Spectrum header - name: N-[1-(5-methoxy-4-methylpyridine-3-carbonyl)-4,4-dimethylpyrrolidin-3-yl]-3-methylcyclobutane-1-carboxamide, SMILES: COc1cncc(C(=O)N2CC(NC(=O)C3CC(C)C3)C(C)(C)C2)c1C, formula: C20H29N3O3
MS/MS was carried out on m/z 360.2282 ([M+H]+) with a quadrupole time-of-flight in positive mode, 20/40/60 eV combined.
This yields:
65.0388[2] / 69.0697[3] / 79.0415[3] / 92.0498[27] / 98.0968[9] / 106.0291[5] / 107.0369[22] / 115.1238[2] / 122.0605[41] / 150.0555[60] / 264.1712[29] / 360.2290[100]
